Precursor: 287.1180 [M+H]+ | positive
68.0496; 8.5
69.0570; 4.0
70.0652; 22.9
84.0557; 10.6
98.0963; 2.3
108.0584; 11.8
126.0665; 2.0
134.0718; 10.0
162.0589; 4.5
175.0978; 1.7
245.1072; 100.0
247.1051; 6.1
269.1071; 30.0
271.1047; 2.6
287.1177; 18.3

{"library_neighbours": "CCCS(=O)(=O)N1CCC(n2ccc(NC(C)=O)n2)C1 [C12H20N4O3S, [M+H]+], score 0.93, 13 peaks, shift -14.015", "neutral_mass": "286.1100", "formula": "C11H18N4O3S", "fragments": "269.1071 C11H17N4O2S+, 245.1072 C9H17N4O2S+, 134.0718 C7H8N3+, 84.0557 C3H6N3+, 70.0652 C4H8N+", "groups": "amide, sulfonamide, pyrrolidine, pyrazole", "smiles": "CCS(=O)(=O)N1CCC(n2ccc(NC(C)=O)n2)C1", "name": "N-{1-[1-(ethanesulfonyl)pyrrolidin-3-yl]-1H-pyrazol-3-yl}acetamide", "instrument": "Bruker timsTOF Pro 2", "collision_energy": "20/40/60 eV combined", "ccs": "158.8"}
